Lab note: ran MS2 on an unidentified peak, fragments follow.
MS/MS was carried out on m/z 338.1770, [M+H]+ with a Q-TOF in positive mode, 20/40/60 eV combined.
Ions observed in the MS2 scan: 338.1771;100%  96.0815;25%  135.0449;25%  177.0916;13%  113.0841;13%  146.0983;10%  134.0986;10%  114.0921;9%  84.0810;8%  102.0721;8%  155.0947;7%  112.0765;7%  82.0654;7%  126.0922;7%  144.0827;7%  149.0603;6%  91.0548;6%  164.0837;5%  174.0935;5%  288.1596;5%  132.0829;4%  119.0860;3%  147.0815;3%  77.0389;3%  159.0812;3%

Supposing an [M+H]+ ion, M works out to 338.1770 - 1.0073 = 337.1697 Da.
34 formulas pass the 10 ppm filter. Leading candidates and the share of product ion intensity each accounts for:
C18H24FNO4 +2.3 ppm, 100%
C14H23N7OS +3.7 ppm, 81%
C15H24N5O2P +8.8 ppm, 89%
In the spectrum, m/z 102.0721 is attributed to C5H9FN+ from C18H24FNO4, which C15H24N5O2P cannot reproduce.
C18H24FNO4 (+2.3 ppm, RDBE 7) gives the best fit to the product ions.
Assign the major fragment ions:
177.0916 C11H13O2+, loss of C7H12FNO2
155.0947 C8H13NO2+, loss of C10H12FO2
146.0983 C7H13FNO+, loss of C11H12O3
134.0986 C6H13FNO+, loss of C12H12O3
114.0921 C6H12NO+, loss of C12H13FO3
113.0841 C6H11NO+, loss of C12H14FO3
102.0721 C5H9FN+, loss of C13H16O4
96.0815 C6H10N+, loss of C12H15FO4
84.0810 C5H10N+, loss of C13H15FO4; tetrahydropyridinium (piperidine type)
Pretty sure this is C(O)C1(F)CCCN(C(=O)COc2cccc3c2OC(C)(C)C3)C1 - formula checks out as C18H24FNO4.
